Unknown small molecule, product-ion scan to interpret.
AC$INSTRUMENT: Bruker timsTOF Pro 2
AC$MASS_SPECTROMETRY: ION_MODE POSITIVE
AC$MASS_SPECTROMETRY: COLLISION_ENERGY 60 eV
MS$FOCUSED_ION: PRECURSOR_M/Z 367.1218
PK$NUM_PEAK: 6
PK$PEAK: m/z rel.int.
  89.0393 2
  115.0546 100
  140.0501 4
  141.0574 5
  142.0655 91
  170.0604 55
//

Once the [M+H]+ adduct is accounted for, M = 367.1218 - 1.0073 = 366.1145 Da.
formula_candidates=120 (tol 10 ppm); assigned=C21H19ClN2O2; error=+2.8 ppm; rdbe=13
Fragment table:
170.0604 C11H8NO+, loss of C10H12ClNO
142.0655 C10H8N+, loss of C11H12ClNO2
141.0574 C10H7N+, loss of C11H13ClNO2
140.0501 C10H6N+, loss of C11H14ClNO2
115.0546 C9H7+, loss of C12H13ClN2O2
Which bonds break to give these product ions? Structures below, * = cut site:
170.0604 *C(=O)c1cccc2ccc(C)nc12
142.0655 *c1cccc2ccc(C)nc12
141.0574 *c1cccc2ccc(C)nc12
140.0501 *c1cccc2ccc(C)nc12
The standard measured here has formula C21H19ClN2O2 and structure Cc1ccc2cccc(C(=O)N3CCOC(c4cccc(Cl)c4)C3)c2n1.
